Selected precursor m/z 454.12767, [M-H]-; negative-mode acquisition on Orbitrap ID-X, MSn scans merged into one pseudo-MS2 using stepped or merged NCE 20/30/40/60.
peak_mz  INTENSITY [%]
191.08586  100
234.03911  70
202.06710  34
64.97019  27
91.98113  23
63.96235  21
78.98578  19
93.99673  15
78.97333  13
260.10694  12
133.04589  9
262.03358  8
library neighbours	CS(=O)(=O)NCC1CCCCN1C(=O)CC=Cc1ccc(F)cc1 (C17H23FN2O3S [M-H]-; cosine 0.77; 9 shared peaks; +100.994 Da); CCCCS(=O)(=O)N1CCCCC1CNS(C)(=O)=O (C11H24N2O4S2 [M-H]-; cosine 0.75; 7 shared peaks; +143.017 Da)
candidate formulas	C20H26FN3O4S2 (+0.2 ppm), C17H31Cl2N5OS2 (+0.5 ppm), C17H24F3N3O6S (+2.5 ppm), C24H18FN7S (+4.6 ppm); 133 CHNOPSFCl formulas within 5 ppm
formula	C20H26FN3O4S2
rdbe	9
smiles	CS(=O)(=O)NCC1CCCCN1C(=O)C1CSC2(c3ccc(F)cc3)CCC(=O)N12
